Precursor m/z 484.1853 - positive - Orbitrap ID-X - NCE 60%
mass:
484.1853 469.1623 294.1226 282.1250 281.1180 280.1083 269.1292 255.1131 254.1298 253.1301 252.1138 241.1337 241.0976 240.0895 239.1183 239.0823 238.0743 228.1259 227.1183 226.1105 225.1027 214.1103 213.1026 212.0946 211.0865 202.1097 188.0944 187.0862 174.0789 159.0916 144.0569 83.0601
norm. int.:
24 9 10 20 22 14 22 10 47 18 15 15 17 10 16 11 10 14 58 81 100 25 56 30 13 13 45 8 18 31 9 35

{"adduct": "[M+H]+", "formula": "C26H24F3N3O3", "name": "gamma-Secretase Modulators", "smiles": "COc1cc(C=C2CCC3COCC(c4cc(F)c(F)c(F)c4)N3C2=O)ccc1-n1cnc(C)c1"}
